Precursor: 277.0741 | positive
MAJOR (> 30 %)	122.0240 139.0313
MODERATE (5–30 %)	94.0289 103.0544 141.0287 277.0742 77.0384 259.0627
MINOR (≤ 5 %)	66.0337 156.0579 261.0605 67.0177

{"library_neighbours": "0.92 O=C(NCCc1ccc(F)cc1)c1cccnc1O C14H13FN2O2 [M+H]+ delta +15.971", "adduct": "[M+H]+", "formula": "C14H13ClN2O2", "name": "N-[2-(4-chlorophenyl)ethyl]-2-hydroxypyridine-3-carboxamide", "smiles": "O=C(NCCc1ccc(Cl)cc1)c1cccnc1O", "instrument": "Bruker timsTOF Pro 2", "collision_energy": "20/40/60 eV combined", "ccs": "162.4"}
